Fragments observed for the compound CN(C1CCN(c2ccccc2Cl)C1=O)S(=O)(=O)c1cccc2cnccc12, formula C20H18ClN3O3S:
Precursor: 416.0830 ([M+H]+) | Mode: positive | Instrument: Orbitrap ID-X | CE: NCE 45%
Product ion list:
strong (>30%): 129.058 130.066 140.027 146.061 195.046
medium (5-30%): 58.065 70.065 105.058 132.045 144.045 145.053 154.042 156.056 159.056 192.012 194.037 195.069 223.064 249.071
